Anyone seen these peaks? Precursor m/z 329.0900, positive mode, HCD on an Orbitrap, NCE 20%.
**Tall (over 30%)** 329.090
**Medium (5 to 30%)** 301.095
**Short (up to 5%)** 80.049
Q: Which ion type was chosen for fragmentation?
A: [M+H]+
Q: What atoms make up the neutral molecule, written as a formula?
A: C18H11F3N2O
Q: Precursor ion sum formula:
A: C18H12F3N2O+
Q: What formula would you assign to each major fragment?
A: 301.095 C17H12F3N2+; 80.049 C5H6N+
Q: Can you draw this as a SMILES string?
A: O=C(C=Cc1ccc2ccc(C(F)(F)F)cc2n1)c1ccncc1
